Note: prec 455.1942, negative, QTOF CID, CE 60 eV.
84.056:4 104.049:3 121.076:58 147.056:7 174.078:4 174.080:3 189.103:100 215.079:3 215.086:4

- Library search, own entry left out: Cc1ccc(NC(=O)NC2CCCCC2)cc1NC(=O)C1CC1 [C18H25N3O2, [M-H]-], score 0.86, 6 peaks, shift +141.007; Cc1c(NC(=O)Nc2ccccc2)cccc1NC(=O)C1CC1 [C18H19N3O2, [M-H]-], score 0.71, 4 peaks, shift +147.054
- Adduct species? [M+HCOO]-
- Empirical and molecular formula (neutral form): C22H26N4O4
- Best-matching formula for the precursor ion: C23H27N4O6-
- Major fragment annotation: 189.103 C11H13N2O-; 147.056 C8H7N2O-; 121.076 C7H9N2-
- SMILES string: Cc1ccc(NC(=O)C2CC2)cc1NC(=O)NC1CCN(C(=O)c2ccoc2)CC1
